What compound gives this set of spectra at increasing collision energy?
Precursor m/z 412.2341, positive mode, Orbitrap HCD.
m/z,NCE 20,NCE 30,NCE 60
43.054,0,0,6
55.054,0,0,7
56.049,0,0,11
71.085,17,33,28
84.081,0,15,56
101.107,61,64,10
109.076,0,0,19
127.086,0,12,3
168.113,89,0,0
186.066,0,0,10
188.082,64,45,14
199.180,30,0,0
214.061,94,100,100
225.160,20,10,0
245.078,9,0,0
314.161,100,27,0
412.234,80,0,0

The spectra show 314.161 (C16H20N5O2+) as the strongest signal at low energy, with 214.061 (C11H8N3O2+) taking its place at high energy.
Anyone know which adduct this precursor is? [M+H]+
Key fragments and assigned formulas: 314.161 C16H20N5O2+; 225.160 C12H21N2O2+; 214.061 C11H8N3O2+; 199.180 C11H23N2O+; 188.082 C10H10N3O+; 127.086 C6H11N2O+; 109.076 C6H9N2+; 101.107 C5H13N2+
Elemental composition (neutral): C22H29N5O3
What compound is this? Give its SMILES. c1ccncc1Oc1ccc(NC(=O)NC2CCN(C(=O)C(CC)CC)CC2)cn1
